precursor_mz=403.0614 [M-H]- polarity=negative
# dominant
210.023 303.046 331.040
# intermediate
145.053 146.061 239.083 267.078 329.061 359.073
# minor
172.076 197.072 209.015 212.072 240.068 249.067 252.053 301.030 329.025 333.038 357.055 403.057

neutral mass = 404.0678
formula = C18H16N2O7S
groups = carboxylic acid, lactam, aniline nitrogen, sulfonamide, benzene ring
smiles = CN1C(=O)Cc2cc(S(=O)(=O)Nc3cc4c(cc3C(=O)O)OCCO4)ccc21
instrument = Bruker timsTOF Pro 2
collision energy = 40 eV
ccs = 191.8
